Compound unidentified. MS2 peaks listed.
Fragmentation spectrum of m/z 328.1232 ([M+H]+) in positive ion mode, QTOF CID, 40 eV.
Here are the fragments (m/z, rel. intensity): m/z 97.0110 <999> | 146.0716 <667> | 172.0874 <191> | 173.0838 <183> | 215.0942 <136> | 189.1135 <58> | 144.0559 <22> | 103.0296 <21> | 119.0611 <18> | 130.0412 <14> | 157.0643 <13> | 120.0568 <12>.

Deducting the [M+H]+ adduct from the precursor gives 328.1232 - 1.0073 = 327.1159 Da.
Entry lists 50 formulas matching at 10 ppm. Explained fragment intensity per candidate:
C16H17N5OS +1.7 ppm, 100%
C13H18FN5O2S -1.8 ppm, 100%
C14H22N3O2PS -3.4 ppm, 100%
C13H15F2N5O3 +5.0 ppm, 100%
Fragment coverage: C16H17N5OS equals C13H15F2N5O3. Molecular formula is C16H17N5OS (+1.7 ppm, RDBE 11).
How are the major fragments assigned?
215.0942 C11H11N4O+, loss of C5H7NS
173.0838 C9H9N4+, loss of C7H9NOS
172.0874 C10H10N3+, loss of C6H8N2OS
146.0716 C8H8N3+, loss of C8H10N2OS
97.0110 C5H5S+, loss of C11H13N5O
Here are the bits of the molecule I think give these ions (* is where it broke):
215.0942 *C(=O)N1CCN(c2cc(C#N)ccn2)CC1
172.0874 *CCN(CC*)c1cc(C#N)ccn1
97.0110 *Cc1cccs1
So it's N#Cc1ccnc(N2CCN(C(=O)NCc3cccs3)CC2)c1, which fits C16H17N5OS.
